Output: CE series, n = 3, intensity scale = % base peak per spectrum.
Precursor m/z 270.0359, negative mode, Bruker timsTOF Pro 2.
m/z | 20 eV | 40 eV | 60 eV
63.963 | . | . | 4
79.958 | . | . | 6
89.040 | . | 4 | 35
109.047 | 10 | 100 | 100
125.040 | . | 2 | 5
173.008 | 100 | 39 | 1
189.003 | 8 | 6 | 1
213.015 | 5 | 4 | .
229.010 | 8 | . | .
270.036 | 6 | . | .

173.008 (C7H6FO2S-) rules the low-energy spectrum, and 109.047 (C7H6F-) rules the high-energy one.
1. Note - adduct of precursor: [M-H]-
2. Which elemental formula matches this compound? C10H10FN3O3S
3. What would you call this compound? 4-fluoro-2-methyl-N-(4-methyl-1,2,5-oxadiazol-3-yl)benzene-1-sulfonamide
4. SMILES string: Cc1cc(F)ccc1S(=O)(=O)Nc1nonc1C
